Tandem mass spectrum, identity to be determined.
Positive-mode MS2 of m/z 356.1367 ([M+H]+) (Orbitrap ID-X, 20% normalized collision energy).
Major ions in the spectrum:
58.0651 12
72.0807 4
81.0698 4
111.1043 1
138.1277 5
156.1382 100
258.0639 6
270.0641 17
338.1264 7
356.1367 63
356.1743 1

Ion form [M+H]+; neutral M computed as 356.1367 - 1.0073 = 355.1294.
Elemental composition C16H22ClN3O4 (-1.3 ppm, RDBE 7), picked from 34 formulas within 5 ppm.
Fragment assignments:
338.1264 C16H21ClN3O3+, loss of water (H2O)
270.0641 C11H13ClN3O3+, loss of C5H10O
258.0639 C10H13ClN3O3+, loss of C6H10O
156.1382 C9H18NO+, loss of C7H5ClN2O3
138.1277 C9H16N+, loss of C7H7ClN2O4
81.0698 C6H9+, loss of C10H14ClN3O4
58.0651 C3H8N+, loss of C13H15ClN2O4
Annotated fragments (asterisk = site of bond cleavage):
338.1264 *C1CCCC1CN(C)C(C)C(=O)Nc1cc([N+](=O)[O-])ccc1Cl
270.0641 *CN(C)C(C)C(=O)Nc1cc([N+](=O)[O-])ccc1Cl
258.0639 *N(C)C(C)C(=O)Nc1cc([N+](=O)[O-])ccc1Cl
156.1382 *C(C)N(C)CC1CCCC1O
Compound: CC(C(=O)Nc1cc([N+](=O)[O-])ccc1Cl)N(C)CC1CCCC1O; Formula: C16H22ClN3O4
